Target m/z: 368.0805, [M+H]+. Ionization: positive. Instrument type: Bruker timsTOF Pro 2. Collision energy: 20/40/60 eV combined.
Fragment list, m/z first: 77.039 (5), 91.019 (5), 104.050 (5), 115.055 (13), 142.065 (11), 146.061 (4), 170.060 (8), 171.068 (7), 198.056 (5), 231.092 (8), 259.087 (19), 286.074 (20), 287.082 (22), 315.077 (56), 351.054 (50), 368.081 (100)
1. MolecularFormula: C19H14ClN3O3
2. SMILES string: NC(=O)c1ccc(Cl)c(NC(=O)c2ccnc(Oc3ccccc3)c2)c1
